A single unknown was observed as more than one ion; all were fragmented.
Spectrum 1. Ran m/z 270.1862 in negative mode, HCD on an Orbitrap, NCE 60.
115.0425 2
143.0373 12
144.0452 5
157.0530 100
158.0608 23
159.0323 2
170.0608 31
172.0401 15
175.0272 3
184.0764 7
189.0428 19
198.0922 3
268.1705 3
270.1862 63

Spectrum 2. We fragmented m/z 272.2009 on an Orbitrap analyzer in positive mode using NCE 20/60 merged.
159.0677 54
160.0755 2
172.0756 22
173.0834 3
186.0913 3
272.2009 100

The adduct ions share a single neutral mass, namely 271.1935 from 270.1862 as [M-H]-; 271.1936 from 272.2009 as [M+H]+.
Molecular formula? C18H25NO. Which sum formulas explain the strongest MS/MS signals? from the [M-H]- precursor, 184.0764 C12H10NO-, 170.0608 C11H8NO-, 158.0608 C10H8NO-, 157.0530 C10H7NO-, 143.0373 C9H5NO-. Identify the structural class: Organoheterocyclic compounds > Quinolines and derivatives. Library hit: 2-Nonylquinolin-4(1h)-One. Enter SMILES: CCCCCCCCCc1cc(=O)c2ccccc2[nH]1. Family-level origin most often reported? Rutaceae.
